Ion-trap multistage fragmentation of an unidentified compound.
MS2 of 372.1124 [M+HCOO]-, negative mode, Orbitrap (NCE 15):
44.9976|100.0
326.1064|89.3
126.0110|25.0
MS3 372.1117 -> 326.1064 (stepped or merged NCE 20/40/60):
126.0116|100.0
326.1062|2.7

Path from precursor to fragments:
C19H19ClN3O3- -(CH2O2)-> C18H17ClN3O-
formula: C18H18ClN3O
smiles: Cc1cc2cc(CNC(=O)Nc3ccc(Cl)cc3)ccc2n1C
